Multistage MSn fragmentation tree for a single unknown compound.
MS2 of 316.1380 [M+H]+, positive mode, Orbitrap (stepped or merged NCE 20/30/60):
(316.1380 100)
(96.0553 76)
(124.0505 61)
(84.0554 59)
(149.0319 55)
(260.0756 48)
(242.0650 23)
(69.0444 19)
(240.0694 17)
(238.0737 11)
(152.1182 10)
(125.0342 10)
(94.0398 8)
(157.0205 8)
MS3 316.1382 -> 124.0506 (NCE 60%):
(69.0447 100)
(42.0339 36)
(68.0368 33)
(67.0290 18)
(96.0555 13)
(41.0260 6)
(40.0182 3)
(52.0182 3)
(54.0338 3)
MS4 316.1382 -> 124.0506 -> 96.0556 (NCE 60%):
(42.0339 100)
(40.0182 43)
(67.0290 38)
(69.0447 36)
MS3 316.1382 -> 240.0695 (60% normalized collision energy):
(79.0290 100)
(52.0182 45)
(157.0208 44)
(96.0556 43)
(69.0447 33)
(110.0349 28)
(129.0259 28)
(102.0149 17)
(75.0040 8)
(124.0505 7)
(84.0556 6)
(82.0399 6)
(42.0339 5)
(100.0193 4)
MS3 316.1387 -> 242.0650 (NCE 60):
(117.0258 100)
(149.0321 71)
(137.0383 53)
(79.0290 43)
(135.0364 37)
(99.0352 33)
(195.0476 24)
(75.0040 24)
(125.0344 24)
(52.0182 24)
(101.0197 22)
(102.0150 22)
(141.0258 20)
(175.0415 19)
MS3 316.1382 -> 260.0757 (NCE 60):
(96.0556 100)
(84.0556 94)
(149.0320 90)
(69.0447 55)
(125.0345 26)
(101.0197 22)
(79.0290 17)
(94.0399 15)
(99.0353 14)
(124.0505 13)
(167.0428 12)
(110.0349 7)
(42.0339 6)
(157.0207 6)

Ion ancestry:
C13H17F3N5O+ -(C8H11F3N2)-> C5H6N3O+ -(CO)-> C4H6N3+
C13H17F3N5O+ -(C4H9F)-> C9H8F2N5O+
C13H17F3N5O+ -(C4H10O)-> C9H7F3N5+
C13H17F3N5O+ -(C4H8)-> C9H9F3N5O+
Which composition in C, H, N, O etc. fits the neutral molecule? C13H16F3N5O
Q: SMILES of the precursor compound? CCCCn1nccc1NC(=O)Cn1ccc(C(F)(F)F)n1
